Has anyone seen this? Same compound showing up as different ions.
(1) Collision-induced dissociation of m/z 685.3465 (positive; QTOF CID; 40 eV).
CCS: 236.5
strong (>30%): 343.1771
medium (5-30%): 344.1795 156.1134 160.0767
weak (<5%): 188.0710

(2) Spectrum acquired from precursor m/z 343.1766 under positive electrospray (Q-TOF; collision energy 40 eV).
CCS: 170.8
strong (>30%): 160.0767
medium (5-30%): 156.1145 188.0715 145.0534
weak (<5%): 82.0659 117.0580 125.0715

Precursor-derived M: 342.1696 from 685.3465 as [2M+H]+; 342.1693 from 343.1766 as [M+H]+.
Assigned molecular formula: C18H22N4O3
Product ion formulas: from the [2M+H]+ precursor, 343.1771 C18H23N4O3+; 188.0710 C11H10NO2+; 160.0767 C10H10NO+; 156.1134 C7H14N3O+
What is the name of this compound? (3aR,7aS)-5-[2-(5-methoxy-1H-indol-3-yl)acetyl]-1-methyl-octahydro-1H-imidazo[4,5-c]pyridin-2-one
Deduced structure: COc1ccc2[nH]cc(CC(=O)N3CCC4C(C3)NC(=O)N4C)c2c1
